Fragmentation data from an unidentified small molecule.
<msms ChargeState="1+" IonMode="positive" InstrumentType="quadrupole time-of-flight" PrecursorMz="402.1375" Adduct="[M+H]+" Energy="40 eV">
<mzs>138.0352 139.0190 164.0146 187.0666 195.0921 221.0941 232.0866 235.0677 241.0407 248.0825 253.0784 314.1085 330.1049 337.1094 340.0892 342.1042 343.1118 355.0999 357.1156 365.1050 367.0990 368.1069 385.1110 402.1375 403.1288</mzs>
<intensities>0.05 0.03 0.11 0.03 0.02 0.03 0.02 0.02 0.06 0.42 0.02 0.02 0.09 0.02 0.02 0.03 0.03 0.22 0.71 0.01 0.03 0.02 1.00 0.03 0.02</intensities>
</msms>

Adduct [M+H]+ -> M = 402.1375 - 1.0073 = 401.1302 Da
Formula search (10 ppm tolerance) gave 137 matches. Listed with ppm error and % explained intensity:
C22H19N5OS -2.0 ppm, 99%
C23H20N3O2P +2.3 ppm, 99%
C22H16FN5O2 +3.5 ppm, 98%
Equally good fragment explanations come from C22H16FN5O2 and C22H19N5OS. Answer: C22H16FN5O2, with +3.5 ppm error and RDBE 17.
Fragment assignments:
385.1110 C22H14FN4O2+, loss of ammonia (H3N)
357.1156 C21H14FN4O+, loss of formamide (or NH3 + CO) (CH3NO)
355.0999 C21H12FN4O+, loss of CH5NO
164.0146 C8H3FNO2+, loss of C14H14N4
138.0352 C7H5FNO+, loss of C15H12N4O
Assign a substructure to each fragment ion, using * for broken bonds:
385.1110 *C(=O)c1cc(NC(=O)c2cn(-c3ccccc3)nc2-c2cccnc2)ccc1F
357.1156 *c1cc(NC(=O)c2cn(-c3ccccc3)nc2-c2cccnc2)ccc1F
355.0999 *c1cc(NC(=O)c2cn(-c3ccccc3)nc2-c2cccnc2)ccc1F
164.0146 *C(=O)Nc1ccc(F)c(C(*)=O)c1
Answer: C22H16FN5O2, NC(=O)c1cc(NC(=O)c2cn(-c3ccccc3)nc2-c2cccnc2)ccc1F
